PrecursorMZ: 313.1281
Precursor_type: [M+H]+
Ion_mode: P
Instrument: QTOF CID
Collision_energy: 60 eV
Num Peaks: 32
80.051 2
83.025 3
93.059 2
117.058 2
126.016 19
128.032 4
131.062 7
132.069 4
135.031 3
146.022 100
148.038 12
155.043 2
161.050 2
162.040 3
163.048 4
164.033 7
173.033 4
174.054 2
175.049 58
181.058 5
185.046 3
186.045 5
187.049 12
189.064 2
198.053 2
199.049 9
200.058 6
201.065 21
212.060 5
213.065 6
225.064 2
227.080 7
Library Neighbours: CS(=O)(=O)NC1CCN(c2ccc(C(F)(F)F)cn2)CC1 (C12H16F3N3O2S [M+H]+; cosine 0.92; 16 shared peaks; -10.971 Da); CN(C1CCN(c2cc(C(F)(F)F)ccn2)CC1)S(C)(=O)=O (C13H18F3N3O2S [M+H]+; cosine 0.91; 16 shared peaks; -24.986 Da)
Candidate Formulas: C16H24O2S2 (-3.0 ppm), C14H15F3N4O (+3.3 ppm), C8H18ClFN8O2 (-5.5 ppm), C12H20N6S2 (+5.6 ppm), C11H19F3N4OS (-7.5 ppm); 43 CHNOPSFCl formulas within 10 ppm
Formula: C14H15F3N4O
Precursor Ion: C14H16F3N4O+
Smiles: Cc1noc(C2CCN(c3ccc(C(F)(F)F)cn3)CC2)n1
